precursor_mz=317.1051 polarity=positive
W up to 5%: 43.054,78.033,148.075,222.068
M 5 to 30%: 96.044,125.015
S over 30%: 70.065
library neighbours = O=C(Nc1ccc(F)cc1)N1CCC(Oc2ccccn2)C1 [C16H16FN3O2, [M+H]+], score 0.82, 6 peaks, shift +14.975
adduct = [M+H]+
neutral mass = 316.0979
formula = C17H17ClN2O2
smiles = O=C(Cc1ccc(Cl)cc1)N1CCC(Oc2ccccn2)C1
instrument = Orbitrap ID-X
collision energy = 60% (normalized)
